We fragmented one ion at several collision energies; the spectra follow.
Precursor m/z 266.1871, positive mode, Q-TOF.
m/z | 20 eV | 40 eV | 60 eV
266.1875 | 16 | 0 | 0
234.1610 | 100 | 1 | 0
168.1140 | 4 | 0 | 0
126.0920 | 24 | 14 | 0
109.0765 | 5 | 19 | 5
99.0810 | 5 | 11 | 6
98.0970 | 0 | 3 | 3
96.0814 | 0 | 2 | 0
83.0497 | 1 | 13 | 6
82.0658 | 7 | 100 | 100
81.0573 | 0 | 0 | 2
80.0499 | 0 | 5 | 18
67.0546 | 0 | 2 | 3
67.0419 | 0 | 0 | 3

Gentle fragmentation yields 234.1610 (C13H20N3O+) as the main ion, while stronger fragmentation makes 82.0658 (C5H8N+) the main ion.
Q: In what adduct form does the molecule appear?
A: [M+H]+
Q: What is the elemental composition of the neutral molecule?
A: C14H23N3O2
Q: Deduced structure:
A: COC1(c2noc(CC3CCNCC3)n2)CCCC1
